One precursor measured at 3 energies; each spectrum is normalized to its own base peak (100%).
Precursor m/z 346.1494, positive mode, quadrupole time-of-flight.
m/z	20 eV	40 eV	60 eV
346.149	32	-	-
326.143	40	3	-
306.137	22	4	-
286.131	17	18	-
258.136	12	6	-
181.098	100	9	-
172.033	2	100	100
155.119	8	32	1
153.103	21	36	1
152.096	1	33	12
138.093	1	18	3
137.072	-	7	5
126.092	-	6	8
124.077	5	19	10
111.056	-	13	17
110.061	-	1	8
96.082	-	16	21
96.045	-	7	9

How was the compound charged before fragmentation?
[M+H]+
Which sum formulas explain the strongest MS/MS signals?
326.143 C14H18F2N5O2+; 306.137 C14H17FN5O2+; 286.131 C14H16N5O2+; 181.098 C9H13N2O2+; 155.119 C8H15N2O+; 96.082 C6H10N+
What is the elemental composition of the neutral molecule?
C14H18F3N5O2
Enter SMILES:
CN1CC2C(CCCN2C(=O)Nc2cn(C)nc2C(F)(F)F)C1=O
